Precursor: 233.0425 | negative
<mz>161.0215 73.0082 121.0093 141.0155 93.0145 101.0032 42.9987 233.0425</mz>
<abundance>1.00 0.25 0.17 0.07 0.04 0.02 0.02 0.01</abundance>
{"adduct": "[M-H]-", "formula": "C10H9F3O3", "fragments": "161.0215 C7H4F3O-, 121.0093 C7H2FO-, 73.0082 C6H-", "groups": "carboxylic acid, benzene ring, trifluoromethyl", "smiles": "c1(C(F)(F)F)ccc(OC(C)C(=O)O)cc1", "instrument": "Orbitrap ID-X, MSn scans merged into one pseudo-MS2", "collision_energy": "stepped or merged NCE 15/20/40/60"}
